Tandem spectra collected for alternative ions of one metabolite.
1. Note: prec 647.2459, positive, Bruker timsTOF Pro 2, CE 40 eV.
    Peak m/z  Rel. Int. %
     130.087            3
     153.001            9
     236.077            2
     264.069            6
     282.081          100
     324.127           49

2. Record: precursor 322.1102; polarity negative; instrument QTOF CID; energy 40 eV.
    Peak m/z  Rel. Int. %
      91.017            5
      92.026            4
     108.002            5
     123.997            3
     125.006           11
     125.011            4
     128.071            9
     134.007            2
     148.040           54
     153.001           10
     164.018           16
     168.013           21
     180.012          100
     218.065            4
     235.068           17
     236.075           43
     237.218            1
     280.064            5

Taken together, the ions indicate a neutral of 323.1193 from 647.2459 as [2M+H]+; 323.1175 from 322.1102 as [M-H]-.
{"formula": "C16H21NO4S", "fragments": "from the [M-H]- precursor, 236.075 C12H14NO2S-, 235.068 C12H13NO2S-, 180.012 C8H6NO2S-, 168.013 C7H6NO2S-, 164.018 C8H6NOS-", "smiles": "CC(C)S(=O)c1ccc(C(=O)N2CCC(C)(C(=O)O)C2)cc1"}
